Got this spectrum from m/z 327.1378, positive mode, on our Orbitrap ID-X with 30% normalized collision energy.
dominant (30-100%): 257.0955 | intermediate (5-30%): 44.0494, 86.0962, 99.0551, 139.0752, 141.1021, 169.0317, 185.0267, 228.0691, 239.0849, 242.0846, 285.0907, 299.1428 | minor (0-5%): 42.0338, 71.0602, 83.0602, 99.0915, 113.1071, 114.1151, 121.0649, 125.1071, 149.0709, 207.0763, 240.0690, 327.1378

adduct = [M+H]+
formula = C15H22N2O4S
smiles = CCOc1cccc(S(=O)(=O)N2CCN(C(C)C)C(=O)C2)c1
